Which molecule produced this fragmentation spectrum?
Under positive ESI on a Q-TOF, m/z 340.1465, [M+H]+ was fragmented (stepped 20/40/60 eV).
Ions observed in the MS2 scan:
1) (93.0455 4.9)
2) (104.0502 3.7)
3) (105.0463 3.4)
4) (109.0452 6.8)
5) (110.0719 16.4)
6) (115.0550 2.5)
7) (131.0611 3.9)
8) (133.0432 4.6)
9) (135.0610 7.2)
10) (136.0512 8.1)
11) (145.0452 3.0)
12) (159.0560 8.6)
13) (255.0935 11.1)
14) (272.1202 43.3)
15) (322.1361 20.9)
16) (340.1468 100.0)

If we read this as [M+H]+, the neutral should be 340.1465 - 1.0073 = 339.1392 Da.
Got 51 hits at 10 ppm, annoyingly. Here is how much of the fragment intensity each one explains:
C10H20F2N7O2P +2.4 ppm, 92%
C19H18FN3O2 +2.7 ppm, 94%
C9H16F3N9O2 +3.9 ppm, 84%
C12H15F2N9O +7.3 ppm, 80%
The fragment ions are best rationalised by C19H18FN3O2 (delta +2.7 ppm, RDBE 12).
Explained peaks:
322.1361 C19H17FN3O+, loss of water (H2O)
272.1202 C15H15FN3O+, loss of C4H4O
255.0935 C15H12FN2O+, loss of C4H7NO
135.0610 C9H8F+, loss of C10H11N3O2
109.0452 C7H6F+, loss of C12H13N3O2; fluorobenzyl
Here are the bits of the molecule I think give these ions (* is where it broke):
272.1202 *Nc1ccc(NC(=O)C2CC2c2cccc(F)c2)cn1
255.0935 *c1ccc(NC(=O)C2CC2c2cccc(F)c2)cn1
135.0610 *C1CC1c1cccc(F)c1
109.0452 *C(*)c1cccc(F)c1
The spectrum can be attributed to N-(6-cyclopropaneamidopyridin-3-yl)-2-(3-fluorophenyl)cyclopropane-1-carboxamide, C19H18FN3O2, O=C(Nc1ccc(NC(=O)C2CC2c2cccc(F)c2)cn1)C1CC1.
